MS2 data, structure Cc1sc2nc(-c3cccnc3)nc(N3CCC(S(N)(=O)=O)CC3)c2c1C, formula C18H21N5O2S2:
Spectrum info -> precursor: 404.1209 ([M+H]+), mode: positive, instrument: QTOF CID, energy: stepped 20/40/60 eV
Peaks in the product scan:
major (over 30%): 240.0597 269.0863 404.1214 | moderate (5 to 30%): 271.0856 323.1329
Ion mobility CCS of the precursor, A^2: 196.0
